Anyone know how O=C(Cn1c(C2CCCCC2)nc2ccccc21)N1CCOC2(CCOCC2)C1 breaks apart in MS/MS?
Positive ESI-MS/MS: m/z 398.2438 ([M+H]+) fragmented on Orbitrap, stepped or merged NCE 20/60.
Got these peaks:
56.0493: 17, 67.0540: 18, 69.0697: 11, 97.0646: 57, 112.0755: 42, 156.1017: 9, 170.1176: 57, 185.1074: 12, 199.1231: 19, 213.1389: 36, 241.1338: 23, 398.2436: 100.
